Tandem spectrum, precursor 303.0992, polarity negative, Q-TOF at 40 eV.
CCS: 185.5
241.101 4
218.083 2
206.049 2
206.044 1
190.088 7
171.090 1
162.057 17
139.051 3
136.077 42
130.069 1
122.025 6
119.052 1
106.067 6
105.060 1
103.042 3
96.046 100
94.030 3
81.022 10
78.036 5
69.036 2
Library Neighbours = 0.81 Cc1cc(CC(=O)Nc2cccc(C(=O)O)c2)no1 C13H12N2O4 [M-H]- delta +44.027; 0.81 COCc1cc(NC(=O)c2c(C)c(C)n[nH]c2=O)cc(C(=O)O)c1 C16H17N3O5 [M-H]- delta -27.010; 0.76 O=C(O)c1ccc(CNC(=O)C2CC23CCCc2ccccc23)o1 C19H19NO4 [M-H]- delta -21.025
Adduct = [M-H]-
Formula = C15H16N2O5
Fragments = 162.057 C9H8NO2-, 136.077 C8H10NO-, 122.025 C6H4NO2-, 96.046 C5H6NO-, 81.022 C4H3NO-
Groups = carboxylic acid, amide, methoxy, benzene ring
Smiles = COCc1cc(NC(=O)c2oc(C)nc2C)cc(C(=O)O)c1
